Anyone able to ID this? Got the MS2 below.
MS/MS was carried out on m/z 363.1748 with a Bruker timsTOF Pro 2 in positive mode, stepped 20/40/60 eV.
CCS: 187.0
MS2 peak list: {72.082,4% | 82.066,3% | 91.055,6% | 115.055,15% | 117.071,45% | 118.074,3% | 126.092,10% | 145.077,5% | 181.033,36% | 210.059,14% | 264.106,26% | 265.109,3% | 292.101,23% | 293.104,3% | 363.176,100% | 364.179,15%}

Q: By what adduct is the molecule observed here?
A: [M+H]+
Q: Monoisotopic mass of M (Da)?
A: 362.1664
Q: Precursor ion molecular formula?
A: C19H27N2O3S+
Q: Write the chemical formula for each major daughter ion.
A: 292.101 C15H18NO3S+, 264.106 C14H18NO2S+, 210.059 C10H12NO2S+, 181.033 C9H9O2S+, 126.092 C7H12NO+, 117.071 C9H9+, 115.055 C9H7+, 91.055 C7H7+
Q: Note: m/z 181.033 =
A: C9H9O2S+
Q: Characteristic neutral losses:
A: C4H9N (pyrrolidine) to 292.101
Q: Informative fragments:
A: 91.055 = benzyl/tropylium
Q: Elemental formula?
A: C19H26N2O3S
Q: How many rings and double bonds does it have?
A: 8
Q: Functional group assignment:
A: amide; sulfonamide; benzene ring; piperidine; pyrrolidine
Q: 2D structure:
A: O=C(C1CCN(S(=O)(=O)c2ccc3c(c2)CCC3)CC1)N1CCCC1
